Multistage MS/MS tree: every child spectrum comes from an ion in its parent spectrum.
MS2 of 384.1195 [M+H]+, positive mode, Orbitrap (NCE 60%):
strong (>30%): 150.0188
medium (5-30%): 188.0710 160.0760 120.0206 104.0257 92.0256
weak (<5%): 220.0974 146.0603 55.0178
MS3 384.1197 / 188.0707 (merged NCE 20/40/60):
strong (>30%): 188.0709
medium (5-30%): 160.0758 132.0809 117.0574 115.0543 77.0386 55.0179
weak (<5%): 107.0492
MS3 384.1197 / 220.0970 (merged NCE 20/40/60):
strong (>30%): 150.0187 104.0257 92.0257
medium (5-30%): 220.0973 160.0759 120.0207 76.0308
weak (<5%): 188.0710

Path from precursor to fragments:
C19H18N3O6+, minus C8H8N2O4 gives C11H10NO2+
C19H18N3O6+, minus C7H4N2O3 gives C12H14NO3+
formula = C19H17N3O6
smiles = O=C(O)c1ccccc1NC(=O)C1CCCN1C(=O)c1ccc([N+](=O)[O-])cc1
